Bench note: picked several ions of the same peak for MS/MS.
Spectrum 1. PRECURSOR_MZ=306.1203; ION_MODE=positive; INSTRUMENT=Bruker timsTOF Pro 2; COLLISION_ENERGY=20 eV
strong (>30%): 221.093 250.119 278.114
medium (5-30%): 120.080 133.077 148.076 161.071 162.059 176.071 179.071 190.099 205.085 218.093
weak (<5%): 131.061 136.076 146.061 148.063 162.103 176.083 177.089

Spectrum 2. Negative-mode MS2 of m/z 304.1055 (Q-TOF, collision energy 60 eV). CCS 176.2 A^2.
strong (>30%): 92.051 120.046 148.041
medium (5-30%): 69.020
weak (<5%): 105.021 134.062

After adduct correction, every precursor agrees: 305.1130 from 306.1203 as [M+H]+; 305.1128 from 304.1055 as [M-H]-.
Chemical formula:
C13H15N5O4
Formula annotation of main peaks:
from the [M+H]+ precursor, 179.071 C10H11O3+; 176.071 C10H10NO2+; 148.076 C9H10NO+; 146.061 C9H8NO+; 120.080 C8H10N+
Best-matching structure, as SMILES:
COC(=O)COc1ccc(NC(=O)Cn2cnnn2)c(C)c1
